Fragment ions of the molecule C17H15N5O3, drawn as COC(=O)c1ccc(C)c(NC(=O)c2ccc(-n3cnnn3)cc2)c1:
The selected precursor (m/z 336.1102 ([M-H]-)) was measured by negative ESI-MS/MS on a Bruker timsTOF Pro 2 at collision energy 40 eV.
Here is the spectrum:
90.0353 (38);
105.0579 (54);
116.0378 (254);
117.0458 (999);
131.0376 (190);
164.0708 (22);
190.0509 (101);
230.0728 (30);
231.0794 (184);
231.0855 (54);
290.0935 (64)
Collision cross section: 186.1
